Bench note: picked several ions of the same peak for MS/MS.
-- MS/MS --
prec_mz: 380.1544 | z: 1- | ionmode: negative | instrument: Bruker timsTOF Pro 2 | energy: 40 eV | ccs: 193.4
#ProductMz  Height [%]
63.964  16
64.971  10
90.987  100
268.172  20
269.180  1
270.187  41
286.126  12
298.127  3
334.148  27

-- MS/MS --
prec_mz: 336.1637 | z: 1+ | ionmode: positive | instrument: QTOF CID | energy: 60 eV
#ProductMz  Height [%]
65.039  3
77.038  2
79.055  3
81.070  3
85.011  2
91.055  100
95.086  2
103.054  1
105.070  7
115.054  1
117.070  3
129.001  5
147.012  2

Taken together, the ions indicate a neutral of 335.1562 from 380.1544 as [M+HCOO]-, 335.1564 from 336.1637 as [M+H]+.
Chemical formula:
C18H25NO3S
Annotate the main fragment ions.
from the [M+HCOO]- precursor, 334.148 C18H24NO3S-; 270.187 C18H24NO-; 268.172 C18H22NO-; 90.987 C2H3O2S-; 63.964 O2S-
Which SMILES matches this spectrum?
O=C(NC1CCCCC1Cc1ccccc1)C1CCS(=O)(=O)C1
